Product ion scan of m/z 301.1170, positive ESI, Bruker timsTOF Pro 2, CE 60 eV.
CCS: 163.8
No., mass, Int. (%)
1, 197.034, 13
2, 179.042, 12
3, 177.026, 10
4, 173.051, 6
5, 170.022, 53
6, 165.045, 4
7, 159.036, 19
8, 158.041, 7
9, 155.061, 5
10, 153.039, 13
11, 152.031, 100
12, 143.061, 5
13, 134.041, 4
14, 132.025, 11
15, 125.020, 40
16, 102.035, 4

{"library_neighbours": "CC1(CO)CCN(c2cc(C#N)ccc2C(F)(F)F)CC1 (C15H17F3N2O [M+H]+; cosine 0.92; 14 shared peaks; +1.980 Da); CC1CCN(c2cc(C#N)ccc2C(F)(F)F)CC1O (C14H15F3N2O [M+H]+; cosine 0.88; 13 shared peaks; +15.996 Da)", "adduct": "[M+H]+", "neutral_mass": "300.1086", "formula": "C14H15F3N2O2", "groups": "methoxy; aniline nitrogen; nitrile; benzene ring; morpholine; trifluoromethyl", "smiles": "COCC1CN(c2cc(C#N)ccc2C(F)(F)F)CCO1"}
